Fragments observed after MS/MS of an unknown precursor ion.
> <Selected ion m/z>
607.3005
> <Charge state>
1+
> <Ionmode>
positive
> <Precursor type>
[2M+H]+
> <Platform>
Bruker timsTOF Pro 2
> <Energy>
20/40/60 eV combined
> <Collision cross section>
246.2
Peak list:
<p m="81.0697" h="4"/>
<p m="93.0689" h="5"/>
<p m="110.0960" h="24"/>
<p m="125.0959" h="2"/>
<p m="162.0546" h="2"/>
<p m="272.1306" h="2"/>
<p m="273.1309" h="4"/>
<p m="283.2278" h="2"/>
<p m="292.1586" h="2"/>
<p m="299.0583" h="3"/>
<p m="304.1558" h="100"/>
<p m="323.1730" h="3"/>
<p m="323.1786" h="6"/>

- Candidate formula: C17H21NO4
- What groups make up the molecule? carboxylic acid; amide; methoxy; benzene ring
- Elucidated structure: COC1CC(NC(=O)Cc2cccc(C(=O)O)c2)C12CCC2
